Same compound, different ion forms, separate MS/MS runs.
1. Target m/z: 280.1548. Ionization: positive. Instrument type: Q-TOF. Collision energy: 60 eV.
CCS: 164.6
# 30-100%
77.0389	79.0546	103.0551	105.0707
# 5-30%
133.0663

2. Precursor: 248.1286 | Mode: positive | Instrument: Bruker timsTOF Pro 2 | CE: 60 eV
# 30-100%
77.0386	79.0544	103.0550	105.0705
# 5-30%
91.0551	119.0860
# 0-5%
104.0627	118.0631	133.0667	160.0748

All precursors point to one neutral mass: 279.1475 from 280.1548 as [M+H]+; 279.1475 from 248.1286 as [M+H-CH3OH]+.
Question: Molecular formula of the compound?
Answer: C15H21NO4
Question: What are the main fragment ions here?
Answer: from the [M+H]+ precursor, 133.0663 C9H9O+; 105.0707 C8H9+; 103.0551 C8H7+; 77.0389 C6H5+
Question: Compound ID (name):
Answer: 3-[1-(3,5-dimethylphenyl)-N-(2-methoxyethyl)formamido]propanoic acid
Question: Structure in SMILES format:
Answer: C(CN(CCOC)C(=O)c1cc(C)cc(C)c1)C(=O)O
